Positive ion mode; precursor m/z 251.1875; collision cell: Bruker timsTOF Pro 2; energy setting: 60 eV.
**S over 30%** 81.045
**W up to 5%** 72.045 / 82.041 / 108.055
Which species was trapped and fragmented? [M+H]+. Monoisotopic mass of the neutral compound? 250.1794. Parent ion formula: C13H23N4O+. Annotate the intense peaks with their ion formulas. 81.045 C4H5N2+; 72.045 C3H6NO+. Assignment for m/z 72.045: C3H6NO+. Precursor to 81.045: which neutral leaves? C9H18N2O. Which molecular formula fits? C13H22N4O. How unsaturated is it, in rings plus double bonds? 5. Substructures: amide; tertiary amine; piperidine; pyrazole. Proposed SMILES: CC1CCCN(CCNC(=O)Cn2cccn2)C1.
